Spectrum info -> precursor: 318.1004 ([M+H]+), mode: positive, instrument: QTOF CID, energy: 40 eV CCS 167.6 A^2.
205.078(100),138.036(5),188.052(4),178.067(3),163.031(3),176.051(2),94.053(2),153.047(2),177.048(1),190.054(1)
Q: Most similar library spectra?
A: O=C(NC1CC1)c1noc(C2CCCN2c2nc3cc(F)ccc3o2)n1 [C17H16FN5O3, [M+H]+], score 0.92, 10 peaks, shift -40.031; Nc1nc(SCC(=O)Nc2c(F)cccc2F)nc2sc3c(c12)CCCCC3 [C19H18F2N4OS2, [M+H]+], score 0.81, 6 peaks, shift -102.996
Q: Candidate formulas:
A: C14H12FN5O3 (+2.2 ppm), C9H21ClFN5S2 (+6.4 ppm), C17H19NOS2 (+7.3 ppm); 54 CHNOPSFCl formulas within 10 ppm
Q: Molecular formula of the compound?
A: C14H12FN5O3
Q: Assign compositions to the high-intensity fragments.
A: 205.078 C11H10FN2O+; 188.052 C11H7FNO+; 138.036 C7H5FNO+
Q: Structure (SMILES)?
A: NC(=O)c1noc(C2CCCN2c2nc3cc(F)ccc3o2)n1
